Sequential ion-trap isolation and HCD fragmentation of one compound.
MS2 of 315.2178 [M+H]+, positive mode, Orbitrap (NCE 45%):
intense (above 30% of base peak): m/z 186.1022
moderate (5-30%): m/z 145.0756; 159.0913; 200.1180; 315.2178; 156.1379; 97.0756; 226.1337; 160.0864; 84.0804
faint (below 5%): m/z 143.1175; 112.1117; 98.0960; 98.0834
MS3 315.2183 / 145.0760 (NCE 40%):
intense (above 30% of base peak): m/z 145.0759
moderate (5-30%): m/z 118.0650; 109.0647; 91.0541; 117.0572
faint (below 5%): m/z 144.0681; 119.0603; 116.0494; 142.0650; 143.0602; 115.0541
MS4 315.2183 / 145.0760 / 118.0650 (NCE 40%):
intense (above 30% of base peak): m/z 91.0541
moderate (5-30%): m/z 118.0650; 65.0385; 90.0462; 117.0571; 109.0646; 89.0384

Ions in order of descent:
C18H27N4O+, minus C9H18N2O gives C9H9N2+, minus CHN gives C8H8N+
What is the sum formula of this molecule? C18H26N4O
Inferred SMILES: C(C)(C)(O)CN1CCN(c2ncnc3ccc(C)cc23)C(C)C1
